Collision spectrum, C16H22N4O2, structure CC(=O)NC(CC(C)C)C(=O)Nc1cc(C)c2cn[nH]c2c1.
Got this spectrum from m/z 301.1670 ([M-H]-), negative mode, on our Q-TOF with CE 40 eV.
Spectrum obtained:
+++ (>30%): 146.0723 [C8H8N3-] / 259.1566 [C14H19N4O-]
++ (5-30%): 118.0657 [C8H8N-] / 231.1509
+ (<5%): 105.0463 / 214.1349 [C13H16N3-] / 242.1294 [C14H16N3O-]
Collision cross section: 180.5
